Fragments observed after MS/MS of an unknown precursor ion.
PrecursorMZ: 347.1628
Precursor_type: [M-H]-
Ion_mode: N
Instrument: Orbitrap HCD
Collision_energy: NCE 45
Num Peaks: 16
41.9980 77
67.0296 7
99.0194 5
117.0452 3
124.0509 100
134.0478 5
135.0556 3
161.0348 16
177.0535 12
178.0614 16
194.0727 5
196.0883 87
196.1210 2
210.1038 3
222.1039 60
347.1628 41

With [M-H]- as the ion type, we get M = 347.1628 + 1.0073 = 348.1701.
The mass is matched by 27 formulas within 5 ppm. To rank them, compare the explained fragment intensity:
C16H21FN6O2 -2.7 ppm, 100%
C19H20N6O +0.6 ppm, 99%
C11H21F5N6O +1.1 ppm, 96%
We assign C16H21FN6O2, which fits the MS/MS peaks best (-2.7 ppm; RDBE = 9).
Fragments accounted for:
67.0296 C3H3N2-, loss of C13H17FN4O2
41.9980 CNO-, loss of C15H20FN5O; cyanate
Candidate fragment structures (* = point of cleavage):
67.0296 *c1cn(*)cn1
Note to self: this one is CC(C)c1nc(N2CCN(C(=O)c3cn(C)cn3)CC2)[nH]c(=O)c1F, C16H21FN6O2.
